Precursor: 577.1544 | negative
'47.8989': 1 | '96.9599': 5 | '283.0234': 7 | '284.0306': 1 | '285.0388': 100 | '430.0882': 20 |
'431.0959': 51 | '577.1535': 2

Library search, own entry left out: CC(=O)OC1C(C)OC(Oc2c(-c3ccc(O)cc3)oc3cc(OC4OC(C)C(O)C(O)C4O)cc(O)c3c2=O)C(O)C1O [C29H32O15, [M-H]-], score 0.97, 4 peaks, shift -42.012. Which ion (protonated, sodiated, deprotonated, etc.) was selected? [M-H]-. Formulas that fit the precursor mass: C18H31F4N8O3PS2 (-3.0 ppm), C27H30O14 (-3.3 ppm), C24H30F3N2O9P (-4.2 ppm); 401 CHNOPSFCl formulas within 5 ppm. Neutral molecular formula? C27H30O14. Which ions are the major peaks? 431.0959 C21H19O10-, 430.0882 C21H18O10-, 285.0388 C15H9O6-, 283.0234 C15H7O6-. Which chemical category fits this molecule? Flavonoid glycosides. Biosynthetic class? Shikimates and Phenylpropanoids; Flavonoids; Flavonols. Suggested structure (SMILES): CC1OC(Oc2cc(O)c3c(=O)c(OC4OC(C)C(O)C(O)C4O)c(-c4ccc(O)cc4)oc3c2)C(O)C(O)C1O. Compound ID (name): Kaempferitrin. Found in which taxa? Arabidopsis thaliana, Chenopodiastrum murale, Justicia spicigera, Humulus lupulus and 33 more. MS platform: Orbitrap ID-X. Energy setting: NCE 30.
